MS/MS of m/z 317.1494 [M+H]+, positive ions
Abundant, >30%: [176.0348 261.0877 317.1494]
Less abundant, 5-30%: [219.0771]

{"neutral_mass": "316.1423", "formula": "C17H20N2O4", "fragments": "261.0877 C13H13N2O4+; 219.0771 C11H11N2O3+; 176.0348 C9H6NO3+", "smiles": "Cn1c(=O)oc2c(C(=O)N3CCOCC3CC3CC3)cccc21", "instrument": "Bruker timsTOF Pro 2", "collision_energy": "20 eV", "ccs": "171.8"}
